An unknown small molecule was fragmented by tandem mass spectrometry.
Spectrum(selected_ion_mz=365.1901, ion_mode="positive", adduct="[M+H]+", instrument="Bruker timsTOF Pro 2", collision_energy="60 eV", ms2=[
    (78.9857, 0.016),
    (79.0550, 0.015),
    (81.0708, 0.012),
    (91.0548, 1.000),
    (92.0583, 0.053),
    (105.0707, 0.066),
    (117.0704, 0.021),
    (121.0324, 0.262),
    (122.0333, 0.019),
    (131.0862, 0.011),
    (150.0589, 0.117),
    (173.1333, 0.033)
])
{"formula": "C19H28N2O3S", "name": "N-[(4-cyclohexylphenyl)methyl]-1,1-dioxo-1lambda6,4-thiazepane-4-carboxamide", "smiles": "O=C(NCc1ccc(C2CCCCC2)cc1)N1CCCS(=O)(=O)CC1"}
